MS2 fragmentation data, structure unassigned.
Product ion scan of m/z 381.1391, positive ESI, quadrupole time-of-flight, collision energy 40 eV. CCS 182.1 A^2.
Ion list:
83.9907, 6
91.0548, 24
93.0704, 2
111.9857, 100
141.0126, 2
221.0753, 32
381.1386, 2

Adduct [M+H]+ -> M = 381.1391 - 1.0073 = 380.1318 Da
Mass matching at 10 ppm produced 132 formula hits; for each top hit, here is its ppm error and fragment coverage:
C14H26Cl2N6S +0.4 ppm, 100%
C13H20N10S2 +1.2 ppm, 100%
C20H20N4O2S +3.0 ppm, 100%
Equally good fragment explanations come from C20H20N4O2S and C13H20N10S2. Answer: C20H20N4O2S, with +3.0 ppm error and RDBE 13.
Product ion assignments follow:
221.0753 C11H13N2OS+, loss of C9H8N2O
111.9857 C4H2NOS+, loss of C16H19N3O
91.0548 C7H7+, loss of C13H14N4O2S; benzyl/tropylium
83.9907 C3H2NS+, loss of C17H19N3O2
Give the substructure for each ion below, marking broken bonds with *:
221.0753 *C12CCCC1CN(C(=O)c1ccsn1)C2
111.9857 *C(=O)c1ccsn1
91.0548 *Cc1ccccc1
83.9907 *c1ccsn1
Solution: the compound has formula C20H20N4O2S and SMILES O=C(c1ccsn1)N1CC2CCCC2(c2nc(Cc3ccccc3)no2)C1.
